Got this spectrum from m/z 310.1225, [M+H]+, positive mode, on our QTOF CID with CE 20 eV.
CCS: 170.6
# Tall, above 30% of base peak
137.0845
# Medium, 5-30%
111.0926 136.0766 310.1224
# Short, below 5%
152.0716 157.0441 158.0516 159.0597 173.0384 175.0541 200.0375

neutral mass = 309.1147
precursor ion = C14H20N3O3S+
formula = C14H19N3O3S
smiles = CCn1cc(S(=O)(=O)Nc2ccc(C)c(O)c2C)nc1C
